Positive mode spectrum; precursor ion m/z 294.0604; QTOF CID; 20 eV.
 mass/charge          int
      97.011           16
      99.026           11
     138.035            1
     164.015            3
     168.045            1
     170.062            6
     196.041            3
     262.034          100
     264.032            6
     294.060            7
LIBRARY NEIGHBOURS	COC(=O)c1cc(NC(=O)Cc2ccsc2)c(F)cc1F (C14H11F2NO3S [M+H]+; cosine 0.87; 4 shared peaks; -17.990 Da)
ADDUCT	[M+H]+
FORMULA	C14H12FNO3S
FRAGMENTS	262.034 C13H9FNO2S+; 99.026 C5H7S+; 97.011 C5H5S+
NEUTRAL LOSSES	CH4O (methanol) to 262.034
SMILES	C(=O)(Cc1cccs1)Nc1cc(C(=O)OC)ccc1F
